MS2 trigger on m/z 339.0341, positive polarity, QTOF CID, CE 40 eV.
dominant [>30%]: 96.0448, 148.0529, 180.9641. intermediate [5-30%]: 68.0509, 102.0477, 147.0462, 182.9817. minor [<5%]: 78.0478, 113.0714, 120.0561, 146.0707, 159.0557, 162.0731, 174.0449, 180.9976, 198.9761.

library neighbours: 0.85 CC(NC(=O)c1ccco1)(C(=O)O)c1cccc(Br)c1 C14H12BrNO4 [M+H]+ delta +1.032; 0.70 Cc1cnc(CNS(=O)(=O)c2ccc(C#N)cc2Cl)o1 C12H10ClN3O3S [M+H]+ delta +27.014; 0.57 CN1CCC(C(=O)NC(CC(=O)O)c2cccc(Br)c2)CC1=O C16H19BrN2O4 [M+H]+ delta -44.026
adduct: [M+H]+
formula: C14H15BrN2O3
smiles: Cc1nocc1CNC(C)(C(=O)O)c1cccc(Br)c1
name: 2-(3-bromophenyl)-2-{[(3-methyl-1,2-oxazol-4-yl)methyl]amino}propanoic acid
